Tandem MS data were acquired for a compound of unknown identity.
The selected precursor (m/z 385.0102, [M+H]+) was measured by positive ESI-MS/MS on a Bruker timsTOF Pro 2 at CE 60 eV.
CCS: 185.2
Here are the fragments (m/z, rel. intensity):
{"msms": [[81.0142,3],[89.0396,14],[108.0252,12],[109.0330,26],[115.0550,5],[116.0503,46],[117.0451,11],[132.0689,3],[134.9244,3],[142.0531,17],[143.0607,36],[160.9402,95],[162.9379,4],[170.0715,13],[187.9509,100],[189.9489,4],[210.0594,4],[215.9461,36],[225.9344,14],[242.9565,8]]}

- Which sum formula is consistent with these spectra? C17H10BrFN4O
- So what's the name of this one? 6-bromo-7-fluoro-4-[4-(1H-pyrazol-1-yl)phenoxy]quinazoline
- Proposed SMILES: Brc1cc2c(Oc3ccc(-n4cccn4)cc3)ncnc2cc1F
